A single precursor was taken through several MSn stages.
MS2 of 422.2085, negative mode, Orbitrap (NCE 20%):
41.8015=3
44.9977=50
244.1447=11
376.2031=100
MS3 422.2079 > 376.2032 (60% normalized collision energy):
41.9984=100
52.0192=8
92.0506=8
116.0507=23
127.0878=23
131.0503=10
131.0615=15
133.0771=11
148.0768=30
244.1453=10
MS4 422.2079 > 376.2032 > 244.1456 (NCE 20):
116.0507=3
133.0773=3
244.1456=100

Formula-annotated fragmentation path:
C24H28N3O4- -(CH2O2)-> C23H26N3O2- -(C9H8O)-> C14H18N3O-
adduct: [M+HCOO]-
formula: C23H27N3O2
smiles: O=C(NC1CC1c1cccnc1)C1CCN(C(=O)CCc2ccccc2)CC1
